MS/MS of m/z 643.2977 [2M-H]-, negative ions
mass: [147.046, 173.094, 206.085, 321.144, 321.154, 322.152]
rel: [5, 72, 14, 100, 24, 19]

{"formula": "C16H22N2O5", "fragments": "321.144 C16H21N2O5-, 173.094 C7H13N2O3-, 147.046 C9H7O2-", "smiles": "COc1ccc(CC(=O)N2CC(O)C(N(C)CC(=O)O)C2)cc1", "instrument": "Bruker timsTOF Pro 2", "collision_energy": "20/40/60 eV combined", "ccs": "244.6"}
